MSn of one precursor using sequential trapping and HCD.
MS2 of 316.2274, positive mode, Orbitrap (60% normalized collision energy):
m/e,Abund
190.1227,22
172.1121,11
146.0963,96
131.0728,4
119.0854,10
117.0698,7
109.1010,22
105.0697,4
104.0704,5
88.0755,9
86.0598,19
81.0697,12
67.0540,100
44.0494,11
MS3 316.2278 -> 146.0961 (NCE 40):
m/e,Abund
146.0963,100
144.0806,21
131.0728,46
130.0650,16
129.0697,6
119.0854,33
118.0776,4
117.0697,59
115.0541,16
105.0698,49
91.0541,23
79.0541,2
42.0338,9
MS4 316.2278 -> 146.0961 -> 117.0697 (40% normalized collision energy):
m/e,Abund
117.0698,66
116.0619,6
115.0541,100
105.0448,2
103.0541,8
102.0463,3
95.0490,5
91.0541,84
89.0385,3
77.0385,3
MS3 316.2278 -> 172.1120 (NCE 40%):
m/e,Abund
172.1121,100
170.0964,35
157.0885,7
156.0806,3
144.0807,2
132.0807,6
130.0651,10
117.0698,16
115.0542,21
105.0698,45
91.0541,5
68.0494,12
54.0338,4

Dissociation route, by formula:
C20H30NO2+ -(C10H18O2)-> C10H12N+ -(CH3N)-> C9H9+
C20H30NO2+ -(C8H16O2)-> C12H14N+
What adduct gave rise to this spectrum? [M+H]+
Top-ranked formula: C20H29NO2
Assigned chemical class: Organoheterocyclic compounds > Tetrahydroisoquinolines
Structure, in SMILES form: OC(COCC1CC2CCC1C2)CN1CCc2ccccc2C1
